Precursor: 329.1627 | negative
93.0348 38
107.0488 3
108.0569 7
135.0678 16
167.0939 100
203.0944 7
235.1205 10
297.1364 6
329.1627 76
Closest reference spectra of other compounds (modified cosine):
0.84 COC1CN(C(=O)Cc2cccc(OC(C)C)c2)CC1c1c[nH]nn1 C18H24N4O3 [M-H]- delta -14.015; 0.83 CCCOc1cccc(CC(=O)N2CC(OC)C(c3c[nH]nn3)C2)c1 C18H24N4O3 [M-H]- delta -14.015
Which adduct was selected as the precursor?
[M-H]-
Formula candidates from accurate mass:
C17H22N4O3 (+2.4 ppm), C17H25ClF2N2 (+7.7 ppm), C14H23F5N2O (-9.3 ppm), C15H21F3N4O (+9.8 ppm); 39 CHNOPSFCl formulas within 10 ppm
Neutral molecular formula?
C17H22N4O3
Exercise: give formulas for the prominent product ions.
235.1205 C11H15N4O2-; 203.0944 C10H11N4O-; 167.0939 C7H11N4O-; 135.0678 C6H7N4-; 93.0348 C6H5O-
Going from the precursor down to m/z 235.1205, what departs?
C6H6O
What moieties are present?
amide, methoxy, benzene ring, pyrrolidine
In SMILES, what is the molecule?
C(COc1ccccc1)CC(=O)N1CC(OC)C(c2c[nH]nn2)C1
MS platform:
Bruker timsTOF Pro 2
Which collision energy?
stepped 20/40/60 eV
CCS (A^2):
181.0
